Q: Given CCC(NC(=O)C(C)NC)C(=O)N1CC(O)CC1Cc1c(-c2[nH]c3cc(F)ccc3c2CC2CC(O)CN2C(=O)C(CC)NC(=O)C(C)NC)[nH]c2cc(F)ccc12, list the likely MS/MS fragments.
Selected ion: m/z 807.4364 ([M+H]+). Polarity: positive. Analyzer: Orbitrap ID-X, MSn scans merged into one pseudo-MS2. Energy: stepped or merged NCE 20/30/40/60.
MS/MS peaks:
m/z 637.3298 (I=139) m/z 467.2253 (I=365) m/z 382.1731 (I=189) m/z 297.1200 (I=185) m/z 143.1175 (I=166) m/z 86.0597 (I=1000) m/z 68.0492 (I=265) m/z 58.0649 (I=899)
